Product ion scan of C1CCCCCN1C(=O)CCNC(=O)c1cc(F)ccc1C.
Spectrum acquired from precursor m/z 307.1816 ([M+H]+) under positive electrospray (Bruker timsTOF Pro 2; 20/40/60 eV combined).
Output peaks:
strong (>30%): 100.112 [C6H14N+] 109.045 [C7H6F+] 137.040 [C8H6FO+] 154.123 [C9H16NO+] 307.182 [C17H24FN2O2+]
medium (5-30%): 83.029 208.077 [C11H11FNO2+]
weak (<5%): 126.092 [C7H12NO+]
Ion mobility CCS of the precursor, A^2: 175.5
